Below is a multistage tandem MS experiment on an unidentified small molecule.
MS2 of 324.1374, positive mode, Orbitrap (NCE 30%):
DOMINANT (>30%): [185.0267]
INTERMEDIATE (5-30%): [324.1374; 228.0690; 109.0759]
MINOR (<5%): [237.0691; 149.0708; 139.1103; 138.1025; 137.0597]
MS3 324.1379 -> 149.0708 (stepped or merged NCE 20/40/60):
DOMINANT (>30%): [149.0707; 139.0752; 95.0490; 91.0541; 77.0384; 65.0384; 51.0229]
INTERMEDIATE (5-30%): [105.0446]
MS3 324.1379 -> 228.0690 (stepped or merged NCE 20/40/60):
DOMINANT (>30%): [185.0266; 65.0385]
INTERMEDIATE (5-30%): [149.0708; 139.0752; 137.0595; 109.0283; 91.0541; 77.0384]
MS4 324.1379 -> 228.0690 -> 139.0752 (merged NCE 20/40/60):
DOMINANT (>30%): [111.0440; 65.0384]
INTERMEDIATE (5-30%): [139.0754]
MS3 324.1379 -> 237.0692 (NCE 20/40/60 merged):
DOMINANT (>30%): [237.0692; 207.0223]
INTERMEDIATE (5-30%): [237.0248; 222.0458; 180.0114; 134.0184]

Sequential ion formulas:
C15H22N3O3S+ -(C5H8N2)-> C10H14NO3S+
1. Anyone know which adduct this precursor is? [M+H]+
2. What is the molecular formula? C15H21N3O3S
3. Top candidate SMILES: O=S(=O)(c1ccc(OCC)cc1)N(C)Cc1cnn(CC)c1
